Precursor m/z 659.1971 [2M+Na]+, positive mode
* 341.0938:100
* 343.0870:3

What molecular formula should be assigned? C16H18N2O3S. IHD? 9. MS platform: Bruker timsTOF Pro 2. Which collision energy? 20 eV. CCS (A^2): 241.2.
